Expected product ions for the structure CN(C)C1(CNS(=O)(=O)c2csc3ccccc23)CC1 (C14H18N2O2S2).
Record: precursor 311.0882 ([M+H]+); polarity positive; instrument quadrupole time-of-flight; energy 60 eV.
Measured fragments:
strong (>30%): 70.0664 89.0390
medium (5-30%): 82.0665 84.0816 98.0975 115.0548 121.0113 127.0544 128.0622 129.0701 133.0117 134.0198 149.0058 153.0702 155.0856 162.0381
weak (<5%): 80.0497 91.0553 99.0925 152.0621
